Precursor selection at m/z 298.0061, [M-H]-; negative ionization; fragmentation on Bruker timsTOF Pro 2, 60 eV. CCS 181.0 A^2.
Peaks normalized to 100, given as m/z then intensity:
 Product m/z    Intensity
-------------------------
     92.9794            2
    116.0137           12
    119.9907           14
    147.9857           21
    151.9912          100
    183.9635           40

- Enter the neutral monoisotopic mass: 299.0131
- Molecular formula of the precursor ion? C11H9ClN3O3S-
- what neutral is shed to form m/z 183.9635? C4H6N2O2
- Which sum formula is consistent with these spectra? C11H10ClN3O3S
- Substructure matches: amide; urea; thioether; benzene ring; aryl chloride
- Structural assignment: NC(=O)NC(=O)CCSc1nc2ccc(Cl)cc2o1
